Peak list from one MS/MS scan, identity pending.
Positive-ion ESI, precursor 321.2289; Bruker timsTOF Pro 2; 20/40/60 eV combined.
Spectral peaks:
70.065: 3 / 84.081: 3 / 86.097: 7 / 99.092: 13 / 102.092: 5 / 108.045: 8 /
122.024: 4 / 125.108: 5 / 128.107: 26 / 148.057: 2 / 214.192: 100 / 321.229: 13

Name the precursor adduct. [M+H]+. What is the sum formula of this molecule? C17H28N4O2. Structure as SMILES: CCN1CCOC(CN2CCN(C(=O)c3[nH]ccc3C)CC2)C1. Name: 4-ethyl-2-{[4-(3-methyl-1H-pyrrole-2-carbonyl)piperazin-1-yl]methyl}morpholine.
